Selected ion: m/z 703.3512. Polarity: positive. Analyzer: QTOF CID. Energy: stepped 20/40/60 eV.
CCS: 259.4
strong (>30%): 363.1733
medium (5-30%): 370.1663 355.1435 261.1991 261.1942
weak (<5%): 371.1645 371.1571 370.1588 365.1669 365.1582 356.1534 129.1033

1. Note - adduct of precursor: [2M+Na]+
2. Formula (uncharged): C17H28N2O3S
3. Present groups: sulfone, urea, benzene ring
4. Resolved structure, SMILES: CCN(C(=O)NCC(C)(C)c1ccccc1)C(C)CS(C)(=O)=O
5. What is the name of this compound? 3-ethyl-3-(1-methanesulfonylpropan-2-yl)-1-(2-methyl-2-phenylpropyl)urea
